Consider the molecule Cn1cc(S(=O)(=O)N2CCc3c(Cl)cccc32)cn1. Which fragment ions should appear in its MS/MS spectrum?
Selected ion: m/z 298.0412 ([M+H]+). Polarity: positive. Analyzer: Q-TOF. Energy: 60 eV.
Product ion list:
81.045  57 C4H5N2+
82.054  67 C4H6N2+
89.038  7 C7H5+
90.047  6 C7H6+
91.054  3 C7H7+
116.050  13 C8H6N+
117.058  99 C8H7N+
125.017  2
132.047  2
152.027  100
